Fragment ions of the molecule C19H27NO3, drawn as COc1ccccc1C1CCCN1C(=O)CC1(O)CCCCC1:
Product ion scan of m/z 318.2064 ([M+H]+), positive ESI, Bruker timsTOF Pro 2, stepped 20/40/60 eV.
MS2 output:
70.065 / 0.25, 91.055 / 0.26, 121.065 / 0.20, 161.097 / 0.51, 178.123 / 0.17, 192.139 / 0.28, 204.102 / 0.16, 300.197 / 1.00
